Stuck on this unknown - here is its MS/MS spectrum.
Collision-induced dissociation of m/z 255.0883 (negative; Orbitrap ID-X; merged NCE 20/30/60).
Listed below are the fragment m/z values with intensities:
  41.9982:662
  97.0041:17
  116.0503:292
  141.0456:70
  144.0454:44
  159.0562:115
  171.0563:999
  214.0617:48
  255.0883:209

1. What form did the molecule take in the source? [M-H]-
2. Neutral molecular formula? C13H12N4O2
3. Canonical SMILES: Cc1noc(CNC(=O)c2cc3ccccc3[nH]2)n1
